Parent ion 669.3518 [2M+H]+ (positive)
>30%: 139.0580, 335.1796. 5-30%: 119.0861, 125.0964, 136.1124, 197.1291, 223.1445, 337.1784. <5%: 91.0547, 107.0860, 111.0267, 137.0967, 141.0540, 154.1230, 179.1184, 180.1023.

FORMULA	C18H26N2O2S
FRAGMENTS	223.1445 C12H19N2O2+, 197.1291 C10H17N2O2+, 139.0580 C8H11S+
SMILES	Cc1cc(C(C)NC(=O)NCC23CC2COC32CCC2)c(C)s1
INSTRUMENT	Bruker timsTOF Pro 2
COLLISION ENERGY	20/40/60 eV combined
CCS	264.1
